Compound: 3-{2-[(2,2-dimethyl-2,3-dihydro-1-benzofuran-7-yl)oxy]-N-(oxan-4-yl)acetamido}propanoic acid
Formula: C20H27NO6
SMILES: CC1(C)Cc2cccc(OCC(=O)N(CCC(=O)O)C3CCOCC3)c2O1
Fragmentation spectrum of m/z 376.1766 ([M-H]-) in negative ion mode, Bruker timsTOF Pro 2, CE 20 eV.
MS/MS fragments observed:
No.,peak_mz,rel_int (%),Ion
1,163.076,85,C10H11O2-
2,172.098,17,C8H14NO3-
3,212.093,7,C10H14NO4-
4,246.113,27,C14H16NO3-
5,246.150,8,C15H20NO2-
6,304.155,68,C17H22NO4-
7,376.176,100,C20H26NO6-
CCS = 203.6
